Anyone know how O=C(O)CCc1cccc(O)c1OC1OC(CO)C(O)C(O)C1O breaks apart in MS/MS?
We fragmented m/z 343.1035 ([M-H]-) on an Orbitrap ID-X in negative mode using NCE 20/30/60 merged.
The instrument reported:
<pre>
122.0371  120
135.0450  29
136.0164  29
137.0606  780
163.0399  143
181.0504  999
343.1011  146
</pre>
